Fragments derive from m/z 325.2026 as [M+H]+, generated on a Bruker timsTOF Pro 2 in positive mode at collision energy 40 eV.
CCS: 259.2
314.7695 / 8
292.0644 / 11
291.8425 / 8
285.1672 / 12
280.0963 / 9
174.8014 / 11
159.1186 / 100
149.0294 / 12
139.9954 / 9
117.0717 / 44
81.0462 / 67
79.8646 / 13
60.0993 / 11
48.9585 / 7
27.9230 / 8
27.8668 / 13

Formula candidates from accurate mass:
C19H24N4O (+1.0 ppm), C17H29N2O2P (-4.1 ppm), C16H30F2O2S (+5.8 ppm), C13H26F2N4O3 (-6.1 ppm); 25 CHNOPSFCl formulas within 10 ppm
Write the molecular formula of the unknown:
C19H24N4O
Note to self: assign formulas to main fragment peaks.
159.1186 C12H15+; 117.0717 C9H9+; 81.0462 C4H5N2+
Fragment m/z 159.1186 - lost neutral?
C7H10N4O
Substructures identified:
urea, benzene ring
Assigned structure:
c12ccc(C(C)NC(=O)N(C)Cc3cnccn3)cc1CCCC2
